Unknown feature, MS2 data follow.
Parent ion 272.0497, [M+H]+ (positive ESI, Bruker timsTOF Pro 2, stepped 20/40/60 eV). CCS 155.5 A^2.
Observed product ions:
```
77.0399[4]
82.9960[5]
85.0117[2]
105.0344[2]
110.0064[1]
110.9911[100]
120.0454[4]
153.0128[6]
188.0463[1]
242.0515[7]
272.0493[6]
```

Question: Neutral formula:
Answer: C13H9N3O2S
Question: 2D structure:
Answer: c1(NC(=O)c2cccs2)nonc1-c1ccccc1
